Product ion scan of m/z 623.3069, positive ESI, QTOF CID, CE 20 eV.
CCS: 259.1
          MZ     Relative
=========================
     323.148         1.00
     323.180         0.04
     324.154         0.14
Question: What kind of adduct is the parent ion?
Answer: [2M+Na]+
Question: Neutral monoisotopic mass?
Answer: 300.1586
Question: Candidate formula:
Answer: C16H20N4O2
Question: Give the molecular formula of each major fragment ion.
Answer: 323.148 C16H20N4NaO2+
